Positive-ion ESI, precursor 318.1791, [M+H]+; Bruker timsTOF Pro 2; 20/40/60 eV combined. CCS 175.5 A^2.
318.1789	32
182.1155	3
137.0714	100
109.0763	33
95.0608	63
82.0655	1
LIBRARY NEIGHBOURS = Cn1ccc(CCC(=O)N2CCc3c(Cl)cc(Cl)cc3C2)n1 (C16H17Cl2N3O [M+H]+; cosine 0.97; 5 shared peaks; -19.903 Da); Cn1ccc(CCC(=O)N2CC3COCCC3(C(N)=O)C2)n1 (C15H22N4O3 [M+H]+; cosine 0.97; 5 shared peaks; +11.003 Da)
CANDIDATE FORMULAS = C15H22F3N3O (+1.0 ppm), C12H23F4N3O2 (-2.6 ppm), C11H24N7O2P (-3.4 ppm); 22 CHNOPSFCl formulas within 10 ppm
FORMULA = C15H22F3N3O
FRAGMENTS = 182.1155 C8H15F3N+; 137.0714 C7H9N2O+; 109.0763 C6H9N2+; 95.0608 C5H7N2+
SMILES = CN(C(=O)CCc1ccn(C)n1)C1CCC(C(F)(F)F)CC1
